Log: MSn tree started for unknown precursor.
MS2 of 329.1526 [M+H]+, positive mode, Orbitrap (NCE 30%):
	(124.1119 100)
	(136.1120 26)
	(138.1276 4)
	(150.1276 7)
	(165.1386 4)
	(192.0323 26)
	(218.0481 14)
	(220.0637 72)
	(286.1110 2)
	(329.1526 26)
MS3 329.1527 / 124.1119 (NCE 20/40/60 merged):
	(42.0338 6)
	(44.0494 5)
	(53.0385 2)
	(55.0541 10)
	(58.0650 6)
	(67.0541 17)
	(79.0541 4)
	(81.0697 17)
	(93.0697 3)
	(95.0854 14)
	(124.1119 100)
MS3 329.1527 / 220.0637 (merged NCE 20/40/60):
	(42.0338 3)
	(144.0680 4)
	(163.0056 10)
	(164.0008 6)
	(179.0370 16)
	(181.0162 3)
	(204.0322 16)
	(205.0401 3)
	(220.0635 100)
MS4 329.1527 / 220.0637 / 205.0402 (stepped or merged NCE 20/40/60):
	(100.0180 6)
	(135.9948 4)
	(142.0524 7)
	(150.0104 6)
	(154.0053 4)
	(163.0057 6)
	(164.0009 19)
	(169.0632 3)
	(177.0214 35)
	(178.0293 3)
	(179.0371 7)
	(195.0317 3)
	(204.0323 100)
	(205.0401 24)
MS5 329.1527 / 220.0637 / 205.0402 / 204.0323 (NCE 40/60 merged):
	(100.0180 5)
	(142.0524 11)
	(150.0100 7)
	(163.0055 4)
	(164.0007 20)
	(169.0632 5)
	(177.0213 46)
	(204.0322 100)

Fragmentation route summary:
C18H22ClN4+, minus C10H8ClN3 gives C8H14N+
C18H22ClN4+, minus C7H11N gives C11H11ClN3+, minus CH3 gives C10H8ClN3+, minus H gives C10H7ClN3+
Question: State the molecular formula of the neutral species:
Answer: C18H21ClN4
Question: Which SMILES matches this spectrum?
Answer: Clc1ccc2nc(N3CC(N4CC5CCCC5C4)C3)cnc2c1
